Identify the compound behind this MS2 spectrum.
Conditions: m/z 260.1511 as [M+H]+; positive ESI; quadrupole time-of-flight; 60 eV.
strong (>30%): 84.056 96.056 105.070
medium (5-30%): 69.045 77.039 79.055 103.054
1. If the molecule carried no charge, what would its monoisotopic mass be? 259.1433
2. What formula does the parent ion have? C13H18N5O+
3. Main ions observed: 105.070 C8H9+; 103.054 C8H7+; 96.056 C4H6N3+; 84.056 C3H6N3+; 79.055 C6H7+; 77.039 C6H5+; 69.045 C3H5N2+
4. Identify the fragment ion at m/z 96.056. C4H6N3+
5. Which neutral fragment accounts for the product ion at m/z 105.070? C5H9N5O
6. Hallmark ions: 77.039 = phenyl
7. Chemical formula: C13H17N5O
8. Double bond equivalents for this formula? 8
9. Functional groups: urea, benzene ring
10. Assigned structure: Cc1cccc(CNC(=O)NCc2nncn2C)c1
